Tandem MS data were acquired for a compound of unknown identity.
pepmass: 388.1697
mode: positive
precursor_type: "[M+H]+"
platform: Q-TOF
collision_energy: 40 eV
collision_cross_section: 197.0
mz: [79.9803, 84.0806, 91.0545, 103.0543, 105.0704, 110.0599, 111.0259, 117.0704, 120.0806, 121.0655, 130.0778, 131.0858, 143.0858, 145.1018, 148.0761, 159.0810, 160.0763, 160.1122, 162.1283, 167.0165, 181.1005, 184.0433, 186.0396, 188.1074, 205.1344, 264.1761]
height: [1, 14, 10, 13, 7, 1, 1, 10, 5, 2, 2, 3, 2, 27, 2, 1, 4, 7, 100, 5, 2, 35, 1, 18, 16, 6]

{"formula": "C20H25N3O3S", "smiles": "CC(NC(=O)N1CCC(c2ccccc2)CC1)c1cccc(S(N)(=O)=O)c1", "name": "4-phenyl-N-[1-(3-sulfamoylphenyl)ethyl]piperidine-1-carboxamide"}
